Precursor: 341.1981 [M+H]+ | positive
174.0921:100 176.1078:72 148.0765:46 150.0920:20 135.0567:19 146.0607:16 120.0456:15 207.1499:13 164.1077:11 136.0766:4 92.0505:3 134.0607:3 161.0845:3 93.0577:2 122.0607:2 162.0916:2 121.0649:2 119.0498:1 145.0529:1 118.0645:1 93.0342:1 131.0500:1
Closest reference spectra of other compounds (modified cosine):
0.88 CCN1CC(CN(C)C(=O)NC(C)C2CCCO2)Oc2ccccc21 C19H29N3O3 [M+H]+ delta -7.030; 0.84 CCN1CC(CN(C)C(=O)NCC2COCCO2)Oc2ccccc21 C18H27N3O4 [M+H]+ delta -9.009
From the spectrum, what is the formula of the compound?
C19H24N4O2
Anyone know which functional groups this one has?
aniline nitrogen, urea, benzene ring, pyridine
Candidate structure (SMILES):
CCN1CC(CN(C)C(=O)NCc2cccnc2)Oc2ccccc21
Which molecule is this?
3-[(4-ethyl-3,4-dihydro-2H-1,4-benzoxazin-2-yl)methyl]-3-methyl-1-[(pyridin-3-yl)methyl]urea
Which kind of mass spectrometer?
Bruker timsTOF Pro 2
Energy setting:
40 eV
CCS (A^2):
173.8
